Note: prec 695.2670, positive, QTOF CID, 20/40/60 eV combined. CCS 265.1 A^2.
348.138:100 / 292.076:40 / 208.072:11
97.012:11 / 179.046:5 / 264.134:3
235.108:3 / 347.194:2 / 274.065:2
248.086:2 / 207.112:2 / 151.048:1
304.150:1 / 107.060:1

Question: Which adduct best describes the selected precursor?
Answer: [2M+H]+
Question: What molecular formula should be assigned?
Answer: C17H21N3O3S
Question: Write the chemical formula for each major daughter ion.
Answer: 264.134 C13H18N3O3+, 208.072 C9H10N3O3+, 179.046 C8H7N2O3+, 97.012 C5H5S+
Question: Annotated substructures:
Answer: carboxylic acid, lactam, thiophene, pyrazole
Question: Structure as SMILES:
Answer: CC(C)(C)n1cc(C2C(C(=O)O)CC(=O)N2Cc2ccsc2)cn1
